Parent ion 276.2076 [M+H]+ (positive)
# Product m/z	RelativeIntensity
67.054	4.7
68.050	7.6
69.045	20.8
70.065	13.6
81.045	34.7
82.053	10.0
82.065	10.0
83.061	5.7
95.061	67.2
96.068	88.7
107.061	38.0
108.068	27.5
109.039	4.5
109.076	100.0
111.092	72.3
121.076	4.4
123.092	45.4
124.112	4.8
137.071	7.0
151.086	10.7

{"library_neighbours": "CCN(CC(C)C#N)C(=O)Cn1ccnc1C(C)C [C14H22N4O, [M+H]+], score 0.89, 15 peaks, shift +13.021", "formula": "C16H25N3O", "smiles": "CC(C)c1nccn1CC(=O)N(C1CCCC1)C1CC1", "name": "N-cyclopentyl-N-cyclopropyl-2-[2-(propan-2-yl)-1H-imidazol-1-yl]acetamide", "instrument": "Bruker timsTOF Pro 2", "collision_energy": "60 eV", "ccs": "169.3"}
